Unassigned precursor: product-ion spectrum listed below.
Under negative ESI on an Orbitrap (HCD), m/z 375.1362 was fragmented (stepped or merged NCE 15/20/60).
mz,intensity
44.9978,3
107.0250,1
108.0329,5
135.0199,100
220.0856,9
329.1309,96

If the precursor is [M+HCOO]-, then M = 375.1362 - 44.9982 = 330.1380 Da.
Candidate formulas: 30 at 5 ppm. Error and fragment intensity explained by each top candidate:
C18H19FN2O3 +0.1 ppm, 100%
C15H24Cl2N4 +0.6 ppm, 100%
C14H18N8S +1.5 ppm, 100%
Fragments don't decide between C18H19FN2O3 and C15H24Cl2N4 here. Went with C18H19FN2O3 (+0.1 ppm, RDBE 10).
Fragment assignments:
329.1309 C18H18FN2O3-, loss of formic acid from the adduct (CH2O2)
220.0856 C11H12N2O3-, loss of C8H8FO2
135.0199 C6H3N2O2-, loss of C13H17FO3
108.0329 C5H4N2O-, loss of C14H16FO4
Cleaved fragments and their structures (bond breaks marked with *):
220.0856 *n1cc(NC(=O)C2CCCOC2)ccc1=O
135.0199 *C(=O)Nc1ccc(=O)n(*)c1
108.0329 *Nc1ccc(=O)n(*)c1
In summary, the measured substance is O=C(Nc1ccc(=O)n(Cc2cccc(F)c2)c1)C1CCCOC1, of composition C18H19FN2O3.
